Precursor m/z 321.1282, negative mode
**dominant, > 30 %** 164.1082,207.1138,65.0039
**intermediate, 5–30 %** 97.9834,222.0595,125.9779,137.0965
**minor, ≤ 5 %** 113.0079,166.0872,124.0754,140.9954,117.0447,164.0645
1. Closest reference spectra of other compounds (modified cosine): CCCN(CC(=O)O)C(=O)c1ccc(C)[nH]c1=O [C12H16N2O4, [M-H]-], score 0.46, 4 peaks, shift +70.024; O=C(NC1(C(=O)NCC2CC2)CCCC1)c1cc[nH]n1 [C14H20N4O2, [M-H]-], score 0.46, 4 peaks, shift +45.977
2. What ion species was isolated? [M-H]-
3. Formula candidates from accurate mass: C16H22N2O3S (+1.1 ppm), C10H23N6O2PS (+4.3 ppm), C12H22N2O8 (-6.6 ppm), C16H19FN2O4 (+8.0 ppm); 45 CHNOPSFCl formulas within 10 ppm
4. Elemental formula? C16H22N2O3S
5. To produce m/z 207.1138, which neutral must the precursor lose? C5H6OS
6. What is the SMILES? C=CCNC(=O)C1(NC(=O)c2ccc(SC)o2)CCCCC1
7. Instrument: Bruker timsTOF Pro 2
8. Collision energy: 40 eV
9. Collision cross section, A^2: 180.7
